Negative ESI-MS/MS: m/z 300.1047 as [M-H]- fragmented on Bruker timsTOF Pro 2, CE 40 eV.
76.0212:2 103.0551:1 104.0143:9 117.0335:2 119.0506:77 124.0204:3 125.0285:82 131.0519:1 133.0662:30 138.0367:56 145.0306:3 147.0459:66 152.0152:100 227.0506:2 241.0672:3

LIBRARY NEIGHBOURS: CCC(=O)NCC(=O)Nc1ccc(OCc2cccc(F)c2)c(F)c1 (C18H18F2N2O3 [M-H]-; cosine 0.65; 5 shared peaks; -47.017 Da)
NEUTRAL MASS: 301.1114
CANDIDATE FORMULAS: C17H16FNO3 (+1.8 ppm), C13H15N7S (+3.4 ppm), C10H21FNO6P (+9.7 ppm), C15H15F4NO (+10.0 ppm); 40 CHNOPSFCl formulas within 10 ppm
FORMULA: C17H16FNO3
PRECURSOR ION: C17H15FNO3-
FRAGMENTS: 152.0152 C7H3FNO2-, 125.0285 C6H4FNO-, 119.0506 C8H7O-
RDBE: 10
SMILES: O=C(Nc1ccc(OC)c(F)c1)C1COc2ccccc2C1
